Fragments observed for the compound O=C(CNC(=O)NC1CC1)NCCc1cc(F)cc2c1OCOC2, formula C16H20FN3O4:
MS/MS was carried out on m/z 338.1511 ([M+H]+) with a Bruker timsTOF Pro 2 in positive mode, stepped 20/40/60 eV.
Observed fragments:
strong (>30%): 151.056 [C9H8FO+] 225.104 [C11H14FN2O2+]
medium (5-30%): 103.055 123.061 [C8H8F+] 168.083 [C9H11FNO+] 255.114 [C12H16FN2O3+]
weak (<5%): 77.039 [C6H5+] 141.067 150.071 [C9H9FN+] 197.110 [C10H14FN2O+] 251.084 [C12H12FN2O3+]
CCS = 242.3
